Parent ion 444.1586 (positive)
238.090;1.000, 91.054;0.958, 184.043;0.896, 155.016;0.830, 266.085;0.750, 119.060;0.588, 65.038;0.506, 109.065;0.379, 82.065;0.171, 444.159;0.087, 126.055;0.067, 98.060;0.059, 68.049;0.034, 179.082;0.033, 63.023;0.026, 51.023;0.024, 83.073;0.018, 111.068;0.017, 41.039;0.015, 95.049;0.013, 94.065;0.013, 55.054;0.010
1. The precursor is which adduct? [M+H]+
2. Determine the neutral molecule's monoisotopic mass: 443.1515
3. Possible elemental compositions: C22H25N3O5S (-0.4 ppm), C16H24F3N3O8 (-0.5 ppm), C16H23F5N5O2P (+0.8 ppm), C20H19F2N7O3 (-0.9 ppm), C25H24F3NOS (-3.9 ppm); 108 CHNOPSFCl formulas within 5 ppm
4. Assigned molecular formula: C22H25N3O5S
5. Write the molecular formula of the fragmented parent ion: C22H26N3O5S+
6. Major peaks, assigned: 238.090 C12H16NO2S+, 184.043 C8H10NO2S+, 91.054 C7H7+
7. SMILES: COc1cccc(-c2noc(C3CCN(S(=O)(=O)c4ccc(C)cc4)CC3)n2)c1OC
8. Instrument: Orbitrap ID-X, MSn scans merged into one pseudo-MS2
9. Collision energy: merged NCE 20/30/40/60
